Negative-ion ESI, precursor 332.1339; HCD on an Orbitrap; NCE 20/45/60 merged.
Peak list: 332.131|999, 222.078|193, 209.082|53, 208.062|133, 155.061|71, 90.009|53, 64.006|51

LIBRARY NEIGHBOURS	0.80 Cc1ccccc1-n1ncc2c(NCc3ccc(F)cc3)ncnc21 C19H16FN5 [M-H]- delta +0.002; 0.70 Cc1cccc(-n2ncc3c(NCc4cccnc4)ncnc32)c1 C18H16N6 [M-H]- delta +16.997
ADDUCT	[M-H]-
NEUTRAL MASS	333.1408
FORMULA	C18H21ClFN3
PRECURSOR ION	C18H20ClFN3-
FRAGMENTS	64.006 C3N2-
SMILES	C1C2CCC(CC1n1cc(C)cn1)N2Cc1c(F)cccc1Cl
